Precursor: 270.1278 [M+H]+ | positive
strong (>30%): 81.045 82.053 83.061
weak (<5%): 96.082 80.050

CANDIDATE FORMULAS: C12H16F5N (+0.9 ppm), C9H20FN3O3S (-1.6 ppm), C12H19N3O2S (+2.7 ppm); 19 CHNOPSFCl formulas within 10 ppm
FORMULA: C12H19N3O2S
FRAGMENTS: 96.082 C6H10N+; 83.061 C4H7N2+; 82.053 C4H6N2+; 81.045 C4H5N2+; 80.050 C5H6N+
SMILES: Cn1cnc(S(=O)(=O)N2CCC(C3CC3)CC2)c1
INSTRUMENT: Bruker timsTOF Pro 2
COLLISION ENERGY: 60 eV
CCS: 164.4
